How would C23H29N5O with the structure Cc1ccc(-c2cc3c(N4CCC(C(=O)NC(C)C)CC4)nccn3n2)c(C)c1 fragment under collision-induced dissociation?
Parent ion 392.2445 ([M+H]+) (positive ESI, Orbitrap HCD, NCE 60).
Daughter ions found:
120.0552 23 C6H6N3+
146.0709 6
174.1025 4
251.1293 100 C15H15N4+
277.1455 12 C17H17N4+
303.1608 3 C19H19N4+
305.1766 20 C19H21N4+
333.1716 8 C20H21N4O+
